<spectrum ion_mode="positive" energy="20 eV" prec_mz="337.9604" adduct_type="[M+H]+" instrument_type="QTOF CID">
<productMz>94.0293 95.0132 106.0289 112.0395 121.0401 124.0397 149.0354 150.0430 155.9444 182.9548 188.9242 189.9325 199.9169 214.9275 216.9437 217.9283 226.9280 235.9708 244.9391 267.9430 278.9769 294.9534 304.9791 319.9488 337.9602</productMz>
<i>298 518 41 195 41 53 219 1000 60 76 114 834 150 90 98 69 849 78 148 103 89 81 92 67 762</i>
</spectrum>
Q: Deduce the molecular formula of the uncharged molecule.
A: C12H8BrN3O2S
Q: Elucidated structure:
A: Brc1ccc(SCc2noc(-c3ccco3)n2)nc1
